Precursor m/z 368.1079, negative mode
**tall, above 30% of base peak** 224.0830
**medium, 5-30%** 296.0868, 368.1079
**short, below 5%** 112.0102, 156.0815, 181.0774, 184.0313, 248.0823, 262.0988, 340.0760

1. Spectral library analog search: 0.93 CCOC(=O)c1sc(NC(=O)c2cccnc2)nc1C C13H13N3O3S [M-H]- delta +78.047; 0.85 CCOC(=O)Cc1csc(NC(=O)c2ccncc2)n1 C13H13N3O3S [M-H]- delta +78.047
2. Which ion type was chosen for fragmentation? [M-H]-
3. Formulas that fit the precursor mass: C11H18ClF6N5 (-0.9 ppm), C19H19N3O3S (+1.3 ppm), C15H23F3NO2PS (+3.4 ppm), C13H19ClF3N5O2 (-7.5 ppm), C11H20FN5O6S (+9.1 ppm); 102 CHNOPSFCl formulas within 10 ppm
4. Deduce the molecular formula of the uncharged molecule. C19H19N3O3S
5. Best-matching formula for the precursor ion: C19H18N3O3S-
6. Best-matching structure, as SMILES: CCOC(=O)c1sc(NC(=O)c2cc3cc(C)ccc3nc2C)nc1C
7. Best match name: ethyl 2-(2,6-dimethylquinoline-3-amido)-4-methyl-1,3-thiazole-5-carboxylate
8. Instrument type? Bruker timsTOF Pro 2
9. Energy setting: 40 eV
10. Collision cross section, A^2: 198.3
